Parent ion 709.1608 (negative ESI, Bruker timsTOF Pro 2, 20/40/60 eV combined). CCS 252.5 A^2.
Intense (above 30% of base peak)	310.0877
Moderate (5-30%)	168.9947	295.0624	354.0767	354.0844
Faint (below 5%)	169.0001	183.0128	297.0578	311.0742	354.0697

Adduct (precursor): [2M-H]-. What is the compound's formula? C14H17N3O6S.
